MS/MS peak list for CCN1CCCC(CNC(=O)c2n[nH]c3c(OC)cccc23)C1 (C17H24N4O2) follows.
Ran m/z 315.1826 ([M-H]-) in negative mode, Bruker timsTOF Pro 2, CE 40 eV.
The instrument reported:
medium (5-30%): [105.023, 147.056 [C8H7N2O-], 300.160 [C16H20N4O2-]]
large (above 30% of base peak): [132.033 [C7H4N2O-]]
CCS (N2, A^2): 186.3
